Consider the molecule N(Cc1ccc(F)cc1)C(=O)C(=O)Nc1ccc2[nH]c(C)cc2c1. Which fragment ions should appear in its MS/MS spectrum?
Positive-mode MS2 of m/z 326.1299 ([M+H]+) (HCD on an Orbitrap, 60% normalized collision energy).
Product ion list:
mz,intensity,formula
83.0288,49,
109.0444,999,C7H6F+
118.0648,20,C8H8N+
145.0757,82,C9H9N2+
173.0703,24,C10H9N2O+
176.0619,100,
178.0776,22,
218.1093,37,
